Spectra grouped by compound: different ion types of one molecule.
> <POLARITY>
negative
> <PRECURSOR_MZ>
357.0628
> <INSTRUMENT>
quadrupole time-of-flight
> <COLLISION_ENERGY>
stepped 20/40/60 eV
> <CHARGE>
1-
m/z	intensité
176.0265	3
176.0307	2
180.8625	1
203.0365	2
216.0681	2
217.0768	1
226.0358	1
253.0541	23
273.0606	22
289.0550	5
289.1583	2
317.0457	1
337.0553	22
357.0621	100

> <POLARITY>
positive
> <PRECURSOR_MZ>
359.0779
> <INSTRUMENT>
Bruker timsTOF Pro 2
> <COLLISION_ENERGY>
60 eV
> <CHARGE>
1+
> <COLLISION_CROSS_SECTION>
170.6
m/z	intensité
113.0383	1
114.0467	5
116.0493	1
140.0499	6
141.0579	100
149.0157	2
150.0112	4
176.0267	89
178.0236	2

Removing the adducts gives 358.0701 from 357.0628 as [M-H]-; 358.0706 from 359.0779 as [M+H]+.
{"formula": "C16H14ClF3N2O2", "fragments": "from the [M+H]+ precursor, 176.0267 C10H7ClN+, 140.0499 C10H6N+", "smiles": "O=C(O)C1CN(Cc2ccc(Cl)c3cccnc23)CC1C(F)(F)F"}
